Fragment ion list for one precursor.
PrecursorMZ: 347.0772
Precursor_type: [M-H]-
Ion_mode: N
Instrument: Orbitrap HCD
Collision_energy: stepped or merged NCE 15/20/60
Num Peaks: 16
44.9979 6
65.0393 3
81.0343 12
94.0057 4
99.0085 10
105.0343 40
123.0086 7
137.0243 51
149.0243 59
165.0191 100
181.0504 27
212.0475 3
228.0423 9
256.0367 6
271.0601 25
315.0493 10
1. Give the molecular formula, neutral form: C17H16O8
2. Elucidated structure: COC(=O)c1c(O)cc(C)cc1Oc1c(OC)cc(O)cc1C(=O)O
